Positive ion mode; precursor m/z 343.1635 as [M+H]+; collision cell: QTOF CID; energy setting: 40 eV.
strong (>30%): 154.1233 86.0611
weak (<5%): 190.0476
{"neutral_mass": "342.1555", "candidate_formulas": "C14H22F4N2O3 (-1.3 ppm), C17H21F3N2O2 (+2.1 ppm), C12H22N8O2S (-7.1 ppm), C22H21F3 (-9.7 ppm); 57 CHNOPSFCl formulas within 10 ppm", "formula": "C17H21F3N2O2", "smiles": "O=C(Nc1cccc(C(F)(F)F)c1)C1COCCN1C1CCCC1"}
